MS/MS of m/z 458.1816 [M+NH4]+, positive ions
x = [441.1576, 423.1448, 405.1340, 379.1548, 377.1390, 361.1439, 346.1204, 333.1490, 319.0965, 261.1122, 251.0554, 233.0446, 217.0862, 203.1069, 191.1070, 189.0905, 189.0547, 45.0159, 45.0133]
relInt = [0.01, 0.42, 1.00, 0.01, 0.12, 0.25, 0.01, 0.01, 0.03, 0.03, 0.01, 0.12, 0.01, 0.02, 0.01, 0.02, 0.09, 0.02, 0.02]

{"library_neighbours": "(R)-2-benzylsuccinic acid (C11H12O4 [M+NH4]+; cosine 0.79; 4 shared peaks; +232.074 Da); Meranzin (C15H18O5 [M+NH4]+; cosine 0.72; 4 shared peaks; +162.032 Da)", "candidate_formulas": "C20H35Cl2O2PS (+1.2 ppm), C24H24O8 (+1.5 ppm), C26H21FN4S (+1.5 ppm), C10H27ClF2N10OS2 (+2.4 ppm), C16H27F2N4O4PS (+4.3 ppm); 128 CHNOPSFCl formulas within 5 ppm", "formula": "C24H24O8", "class": "Phenylpropanoids and polyketides / Depsides and depsidones", "np_class": "Polyketides > Aromatic polyketides > Depsidones", "smiles": "CC(=CC)c1cc(OC)c(C)c2c1Oc1c(CO)c(O)cc(C(C)=CC(=O)O)c1C(=O)O2", "name": "Auranticin A", "reported_from": "Pycnidiophora aurantiaca", "instrument": "Orbitrap ID-X", "collision_energy": "NCE 20"}
